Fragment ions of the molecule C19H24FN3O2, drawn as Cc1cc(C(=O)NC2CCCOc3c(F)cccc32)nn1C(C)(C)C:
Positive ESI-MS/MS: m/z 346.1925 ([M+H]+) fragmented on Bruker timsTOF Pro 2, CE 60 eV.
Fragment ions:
m/z  rel. int. [%]  Annotation
91.055  5  C7H7+
109.040  100  C5H5N2O+
115.055  13  C9H7+
117.070  20  C9H9+
125.040  24  C7H6FO+
145.066  7
150.048  7
165.072  7  C10H10FO+
Collision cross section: 188.3
